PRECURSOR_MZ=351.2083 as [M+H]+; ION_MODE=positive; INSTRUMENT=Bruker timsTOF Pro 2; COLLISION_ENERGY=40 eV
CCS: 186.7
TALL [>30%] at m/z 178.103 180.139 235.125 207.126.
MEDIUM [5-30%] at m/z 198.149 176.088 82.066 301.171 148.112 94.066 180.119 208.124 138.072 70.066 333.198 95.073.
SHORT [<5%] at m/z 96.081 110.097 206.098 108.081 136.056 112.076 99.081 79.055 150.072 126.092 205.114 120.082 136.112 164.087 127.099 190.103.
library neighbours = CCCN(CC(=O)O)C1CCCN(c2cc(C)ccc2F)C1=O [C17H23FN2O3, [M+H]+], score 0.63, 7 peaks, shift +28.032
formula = C19H27FN2O3
smiles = COCC1(O)CCN(C2CCCN(c3cc(C)ccc3F)C2=O)CC1
